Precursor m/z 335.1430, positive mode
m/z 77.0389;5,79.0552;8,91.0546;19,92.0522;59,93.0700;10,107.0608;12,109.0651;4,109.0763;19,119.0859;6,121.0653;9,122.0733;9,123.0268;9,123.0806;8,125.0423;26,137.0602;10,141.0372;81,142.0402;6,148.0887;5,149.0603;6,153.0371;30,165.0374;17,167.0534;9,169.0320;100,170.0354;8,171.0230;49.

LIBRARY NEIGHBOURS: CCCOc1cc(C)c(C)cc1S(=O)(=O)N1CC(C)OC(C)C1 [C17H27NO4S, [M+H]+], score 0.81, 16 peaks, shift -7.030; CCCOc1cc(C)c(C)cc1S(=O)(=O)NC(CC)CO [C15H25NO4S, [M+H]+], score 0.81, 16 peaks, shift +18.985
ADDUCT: [M+H]+
FORMULA: C17H22N2O3S
SMILES: CCCOc1cc(C)c(C)cc1S(=O)(=O)NCc1ccccn1
INSTRUMENT: Bruker timsTOF Pro 2
COLLISION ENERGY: 40 eV
CCS: 181.9
